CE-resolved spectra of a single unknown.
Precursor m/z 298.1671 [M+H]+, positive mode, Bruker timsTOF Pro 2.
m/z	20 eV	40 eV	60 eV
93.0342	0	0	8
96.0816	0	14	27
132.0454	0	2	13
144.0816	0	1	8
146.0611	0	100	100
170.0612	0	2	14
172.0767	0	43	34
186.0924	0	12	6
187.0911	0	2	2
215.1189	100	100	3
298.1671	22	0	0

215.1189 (C13H15N2O+) is most intense at low collision energy but is overtaken by 146.0611 (C9H8NO+) at high collision energy.
Based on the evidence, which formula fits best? C16H19N5O. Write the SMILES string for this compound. Cn1cnnc1CN1CCCC(c2nc3ccccc3o2)C1.
